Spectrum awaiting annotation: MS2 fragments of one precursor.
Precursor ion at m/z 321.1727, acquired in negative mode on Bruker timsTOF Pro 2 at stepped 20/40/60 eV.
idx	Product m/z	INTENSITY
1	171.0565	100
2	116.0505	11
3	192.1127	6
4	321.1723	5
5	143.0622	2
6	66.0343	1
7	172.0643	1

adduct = [M-H]-
formula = C19H22N4O
groups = urea; benzene ring; indole; piperidine
smiles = O=C(NCc1cc2ccccc2[nH]1)N1CCC(n2cccc2)CC1
name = N-[(1H-indol-2-yl)methyl]-4-(1H-pyrrol-1-yl)piperidine-1-carboxamide
